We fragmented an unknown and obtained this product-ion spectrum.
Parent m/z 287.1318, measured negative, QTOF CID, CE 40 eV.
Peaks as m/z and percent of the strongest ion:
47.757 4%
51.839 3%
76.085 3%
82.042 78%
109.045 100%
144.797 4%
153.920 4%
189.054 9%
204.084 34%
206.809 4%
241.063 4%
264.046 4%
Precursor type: [M-H]-
Give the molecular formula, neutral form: C15H17FN4O
Structure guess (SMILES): Cc1cc(C(NC(=O)c2cnnn2C)C2CC2)ccc1F
